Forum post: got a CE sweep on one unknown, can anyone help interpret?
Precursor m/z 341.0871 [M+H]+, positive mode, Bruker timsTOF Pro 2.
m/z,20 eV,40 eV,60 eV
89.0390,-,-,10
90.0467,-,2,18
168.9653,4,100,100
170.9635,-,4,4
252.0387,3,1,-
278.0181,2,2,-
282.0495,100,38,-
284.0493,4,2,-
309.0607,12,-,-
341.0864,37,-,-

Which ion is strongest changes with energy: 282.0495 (C13H17BrNO+) at the low end, 168.9653 (C7H6Br+) at the high end.
Question: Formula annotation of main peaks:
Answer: 309.0607 C14H18BrN2O+, 282.0495 C13H17BrNO+, 168.9653 C7H6Br+, 90.0467 C7H6+
Question: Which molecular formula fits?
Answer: C15H21BrN2O2
Question: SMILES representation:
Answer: CNC(=O)C1(COC)CCCN1Cc1cccc(Br)c1
